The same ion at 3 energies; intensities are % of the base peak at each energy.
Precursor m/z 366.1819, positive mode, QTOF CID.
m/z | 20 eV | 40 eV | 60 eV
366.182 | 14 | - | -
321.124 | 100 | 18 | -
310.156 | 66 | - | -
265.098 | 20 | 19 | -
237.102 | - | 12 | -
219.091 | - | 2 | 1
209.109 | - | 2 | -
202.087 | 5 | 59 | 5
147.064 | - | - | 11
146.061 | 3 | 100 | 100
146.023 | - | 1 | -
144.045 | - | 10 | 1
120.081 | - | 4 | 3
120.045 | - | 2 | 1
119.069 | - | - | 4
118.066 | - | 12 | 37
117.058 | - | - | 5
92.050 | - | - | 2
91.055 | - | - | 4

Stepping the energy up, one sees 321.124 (C19H17N2O3+) lose its lead to 146.061 (C9H8NO+).
ADDUCT	[M+H]+
FRAGMENTS	321.124 C19H17N2O3+, 310.156 C18H20N3O2+, 265.098 C16H13N2O2+, 237.102 C15H13N2O+, 202.087 C12H12NO2+, 146.061 C9H8NO+, 144.045 C9H6NO+, 118.066 C8H8N+
FORMULA	C21H23N3O3
SMILES	CCNC(=O)c1cccc(NC(=O)c2ccc3c(c2)CCN3C(=O)CC)c1
